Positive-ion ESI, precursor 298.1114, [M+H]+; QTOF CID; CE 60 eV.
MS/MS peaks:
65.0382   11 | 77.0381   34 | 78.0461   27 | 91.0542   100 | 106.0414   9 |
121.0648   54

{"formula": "C14H19NO4S", "smiles": "COc1cccc(CN(C)C(=O)C2CCS(=O)(=O)C2)c1"}
